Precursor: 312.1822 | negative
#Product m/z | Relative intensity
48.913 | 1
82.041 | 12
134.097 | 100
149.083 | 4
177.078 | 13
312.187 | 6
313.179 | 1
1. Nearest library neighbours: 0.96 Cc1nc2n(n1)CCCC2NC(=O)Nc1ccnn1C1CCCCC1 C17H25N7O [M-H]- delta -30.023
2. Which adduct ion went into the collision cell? [M-H]-
3. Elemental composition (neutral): C17H23N5O
4. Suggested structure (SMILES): CCCc1ccc(NC(=O)NC2CCCn3nc(C)nc32)cc1
5. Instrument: Bruker timsTOF Pro 2
6. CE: 20/40/60 eV combined
7. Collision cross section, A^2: 190.2
